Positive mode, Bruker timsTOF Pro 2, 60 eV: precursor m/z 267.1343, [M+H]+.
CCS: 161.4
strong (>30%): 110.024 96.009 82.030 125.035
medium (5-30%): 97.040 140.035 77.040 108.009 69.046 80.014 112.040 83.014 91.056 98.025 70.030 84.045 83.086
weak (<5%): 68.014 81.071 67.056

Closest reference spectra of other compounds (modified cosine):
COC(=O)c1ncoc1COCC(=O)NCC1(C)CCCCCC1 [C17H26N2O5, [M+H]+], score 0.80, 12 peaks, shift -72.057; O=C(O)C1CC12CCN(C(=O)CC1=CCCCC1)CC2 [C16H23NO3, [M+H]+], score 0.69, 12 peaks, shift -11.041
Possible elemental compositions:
C13H18N2O4 (+1.4 ppm), C11H20F2N2OS (+2.2 ppm), C10H19FN2O5 (-2.9 ppm), C11H15FN6O (-7.9 ppm); 16 CHNOPSFCl formulas within 10 ppm
Neutral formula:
C13H18N2O4
Structural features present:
ester, amide, methoxy
Structure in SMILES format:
COC(=O)c1ncoc1CNC(=O)CCCC1CC1
